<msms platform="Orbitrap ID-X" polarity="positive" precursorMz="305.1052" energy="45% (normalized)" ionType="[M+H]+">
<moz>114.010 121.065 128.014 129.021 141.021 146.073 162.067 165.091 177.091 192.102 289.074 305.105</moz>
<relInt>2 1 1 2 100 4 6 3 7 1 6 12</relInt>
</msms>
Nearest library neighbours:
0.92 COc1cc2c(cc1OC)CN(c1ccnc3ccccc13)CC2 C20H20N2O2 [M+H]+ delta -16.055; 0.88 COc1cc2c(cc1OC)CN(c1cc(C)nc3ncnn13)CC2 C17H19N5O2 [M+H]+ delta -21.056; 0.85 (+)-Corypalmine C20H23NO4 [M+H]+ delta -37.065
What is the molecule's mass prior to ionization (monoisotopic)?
304.0979
Formula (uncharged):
C16H17ClN2O2
Interpreted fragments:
289.074 C15H14ClN2O2+, 177.091 C11H13O2+, 141.021 C6H6ClN2+
Functional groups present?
methoxy, benzene ring, pyridine, aryl chloride
Structure, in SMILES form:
c1cc(N2CCc3cc(OC)c(OC)cc3C2)c(Cl)cn1
